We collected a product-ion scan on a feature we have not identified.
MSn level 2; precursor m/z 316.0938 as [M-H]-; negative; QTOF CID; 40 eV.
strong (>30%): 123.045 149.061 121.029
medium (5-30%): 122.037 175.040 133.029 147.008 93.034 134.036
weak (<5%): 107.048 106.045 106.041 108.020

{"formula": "C15H15N3O5", "groups": "carboxylic acid; amide; benzene ring; pyrazole", "smiles": "O=C(O)Cn1ccc(NC(=O)Cc2ccc3c(c2)OCCO3)n1"}
